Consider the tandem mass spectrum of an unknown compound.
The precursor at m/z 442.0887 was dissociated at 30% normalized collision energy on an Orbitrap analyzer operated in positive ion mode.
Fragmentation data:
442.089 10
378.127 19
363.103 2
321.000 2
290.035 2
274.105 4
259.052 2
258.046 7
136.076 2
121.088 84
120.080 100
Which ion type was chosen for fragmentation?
[M+H]+
Precursor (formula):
C21H20N3O4S2+
Which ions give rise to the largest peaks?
378.127 C21H20N3O2S+, 258.046 C13H10N2O2S+, 121.088 C8H11N+, 120.080 C8H10N+
The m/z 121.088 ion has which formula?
C8H11N+
Losses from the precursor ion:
O2S (sulfur dioxide) to 378.127
Which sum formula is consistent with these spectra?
C21H19N3O4S2
How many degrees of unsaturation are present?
14
What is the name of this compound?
N-(2,5-dimethylphenyl)-4-[(1,1-dioxido-1,2-benzisothiazol-3-yl)amino]benzenesulfonamide
Top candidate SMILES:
Cc1ccc(C)c(NS(=O)(=O)c2ccc(NC3=NS(=O)(=O)c4ccccc43)cc2)c1
